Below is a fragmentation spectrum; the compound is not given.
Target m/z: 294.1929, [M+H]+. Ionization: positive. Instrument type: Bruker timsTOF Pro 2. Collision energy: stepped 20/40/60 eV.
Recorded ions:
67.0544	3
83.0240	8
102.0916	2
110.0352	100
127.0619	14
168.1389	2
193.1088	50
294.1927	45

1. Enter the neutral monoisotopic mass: 293.1852
2. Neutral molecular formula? C14H23N5O2
3. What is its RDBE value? 6
4. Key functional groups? amide, methoxy, tertiary amine, pyrrolidine
5. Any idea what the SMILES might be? COC1CCN(C2CCCC2NC(=O)c2cnn(C)n2)C1
6. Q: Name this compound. N-[(1R,2S)-2-(3-methoxypyrrolidin-1-yl)cyclopentyl]-2-methyl-2H-1,2,3-triazole-4-carboxamide
